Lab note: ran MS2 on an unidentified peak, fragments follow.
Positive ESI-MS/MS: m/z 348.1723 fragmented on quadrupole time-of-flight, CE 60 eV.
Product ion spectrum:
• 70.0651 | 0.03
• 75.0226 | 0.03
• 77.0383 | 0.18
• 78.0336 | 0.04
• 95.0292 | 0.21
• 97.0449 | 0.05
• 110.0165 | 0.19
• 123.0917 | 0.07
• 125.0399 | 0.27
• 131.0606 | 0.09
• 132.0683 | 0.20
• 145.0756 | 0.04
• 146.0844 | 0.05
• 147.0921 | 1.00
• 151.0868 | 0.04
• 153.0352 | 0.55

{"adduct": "[M+H]+", "formula": "C18H22FN3O3", "smiles": "c1(C2CC(OC)CN2C(=O)c2cccc(OC)c2F)nc(C)c(C)[nH]1"}
